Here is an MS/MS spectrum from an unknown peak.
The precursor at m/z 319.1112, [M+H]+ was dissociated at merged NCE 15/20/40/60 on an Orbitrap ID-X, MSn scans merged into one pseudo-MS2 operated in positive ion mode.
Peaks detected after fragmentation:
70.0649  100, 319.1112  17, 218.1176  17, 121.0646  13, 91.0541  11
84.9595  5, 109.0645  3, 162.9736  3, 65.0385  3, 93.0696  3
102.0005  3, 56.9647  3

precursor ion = C16H19N2O3S+
formula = C16H18N2O3S
rdbe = 9
groups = amide; methoxy; benzene ring; pyrrolidine; thiazole
smiles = O(C)c1ccccc1CC(=O)N1CCC(Oc2nccs2)C1
